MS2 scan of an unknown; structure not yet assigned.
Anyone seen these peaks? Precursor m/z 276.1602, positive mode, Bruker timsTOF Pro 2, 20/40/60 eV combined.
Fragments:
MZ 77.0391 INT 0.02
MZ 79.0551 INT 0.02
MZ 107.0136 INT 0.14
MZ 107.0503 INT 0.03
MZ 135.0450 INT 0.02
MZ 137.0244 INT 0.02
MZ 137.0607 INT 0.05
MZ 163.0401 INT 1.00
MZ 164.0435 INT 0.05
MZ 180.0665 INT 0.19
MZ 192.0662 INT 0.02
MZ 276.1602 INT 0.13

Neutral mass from [M+H]+: 276.1602 - 1.0073 = 275.1529 Da.
Searched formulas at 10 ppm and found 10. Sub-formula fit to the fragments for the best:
C9H21N7OS +0.3 ppm, 88%
C16H21NO3 +2.8 ppm, 96%
C11H22ClN5O +5.9 ppm, 93%
Consensus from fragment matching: C16H21NO3 (+2.8 ppm error, RDBE 7).
Proposed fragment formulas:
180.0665 C9H10NO3+, loss of C7H12
163.0401 C9H7O3+, loss of C7H15N
137.0607 C8H9O2+, loss of C8H13NO
107.0503 C7H7O+, loss of C9H15NO2
107.0136 C6H3O2+, loss of C10H19NO
Structural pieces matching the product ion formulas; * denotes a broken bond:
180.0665 *NC(=O)c1cccc2c1OCCO2
163.0401 *C(=O)c1cccc2c1OCCO2
137.0607 *c1cccc2c1OCCO2
Best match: N-{[1-(propan-2-yl)cyclopropyl]methyl}-2,3-dihydro-1,4-benzodioxine-5-carboxamide (C16H21NO3), SMILES C1CC1(CNC(=O)c1cccc2c1OCCO2)C(C)C
